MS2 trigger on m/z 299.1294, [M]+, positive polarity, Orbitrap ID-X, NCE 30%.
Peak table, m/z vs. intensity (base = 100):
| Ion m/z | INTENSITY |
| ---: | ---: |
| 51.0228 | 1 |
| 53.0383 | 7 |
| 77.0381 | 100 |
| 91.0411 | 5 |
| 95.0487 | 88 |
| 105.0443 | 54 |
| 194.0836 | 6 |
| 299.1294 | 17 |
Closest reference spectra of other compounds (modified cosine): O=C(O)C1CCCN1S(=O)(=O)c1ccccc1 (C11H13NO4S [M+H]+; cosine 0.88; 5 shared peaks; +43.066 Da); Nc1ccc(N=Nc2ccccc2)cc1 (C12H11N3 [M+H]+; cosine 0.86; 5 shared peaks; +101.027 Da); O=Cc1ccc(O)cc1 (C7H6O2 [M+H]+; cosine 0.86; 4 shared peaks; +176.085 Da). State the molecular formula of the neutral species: C19H15N4+. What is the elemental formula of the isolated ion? C19H15N4+. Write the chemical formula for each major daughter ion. 77.0381 C6H5+. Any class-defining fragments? 77.0381 = phenyl. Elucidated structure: c1ccc(-c2nn(-c3ccccc3)[n+](-c3ccccc3)n2)cc1. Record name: Triphenyltetrazolium.
